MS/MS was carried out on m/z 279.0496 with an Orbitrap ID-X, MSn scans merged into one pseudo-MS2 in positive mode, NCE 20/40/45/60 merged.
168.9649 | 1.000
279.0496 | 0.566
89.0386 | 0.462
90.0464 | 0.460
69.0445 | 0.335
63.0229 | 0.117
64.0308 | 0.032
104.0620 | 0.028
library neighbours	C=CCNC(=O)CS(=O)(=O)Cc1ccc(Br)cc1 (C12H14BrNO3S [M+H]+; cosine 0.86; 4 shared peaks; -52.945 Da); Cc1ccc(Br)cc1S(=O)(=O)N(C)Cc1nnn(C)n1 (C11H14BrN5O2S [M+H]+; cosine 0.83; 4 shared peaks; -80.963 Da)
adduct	[M+H]+
neutral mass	278.0419
formula	C13H15BrN2
precursor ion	C13H16BrN2+
fragments	168.9649 C7H6Br+; 90.0464 C7H6+; 89.0386 C7H5+
name	Heme Oxygenase-1-IN-1
smiles	Brc1ccc(CCCCn2ccnc2)cc1
